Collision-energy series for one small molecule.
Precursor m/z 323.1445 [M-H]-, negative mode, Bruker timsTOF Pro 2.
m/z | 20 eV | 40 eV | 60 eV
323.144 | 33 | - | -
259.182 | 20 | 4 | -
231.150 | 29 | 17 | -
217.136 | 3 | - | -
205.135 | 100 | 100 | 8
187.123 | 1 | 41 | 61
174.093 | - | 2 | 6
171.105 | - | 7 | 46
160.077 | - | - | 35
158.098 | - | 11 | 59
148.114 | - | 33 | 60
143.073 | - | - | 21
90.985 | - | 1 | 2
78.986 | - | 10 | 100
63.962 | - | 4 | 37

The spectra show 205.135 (C12H17N2O-) as the strongest signal at low energy, with 78.986 (CH3O2S-) taking its place at high energy.
Fragments: 259.182 C16H23N2O-, 231.150 C14H19N2O-, 205.135 C12H17N2O-, 187.123 C12H15N2-, 171.105 C12H13N-, 160.077 C10H10NO-, 158.098 C11H12N-, 148.114 C10H14N-
Formula: C16H24N2O3S
Smiles: CCc1cccc(CC)c1NC(=O)CN1CCS(=O)(=O)CC1
